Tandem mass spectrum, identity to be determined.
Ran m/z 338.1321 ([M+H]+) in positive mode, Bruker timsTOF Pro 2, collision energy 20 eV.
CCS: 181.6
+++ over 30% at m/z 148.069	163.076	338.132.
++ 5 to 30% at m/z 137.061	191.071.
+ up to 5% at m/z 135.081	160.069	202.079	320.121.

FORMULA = C16H17F2N3O3
GROUPS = amide, methoxy, benzene ring, pyrazole
SMILES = COc1ccc2c(c1)OCC(C(=O)Nc1cnn(CC(F)F)c1)C2
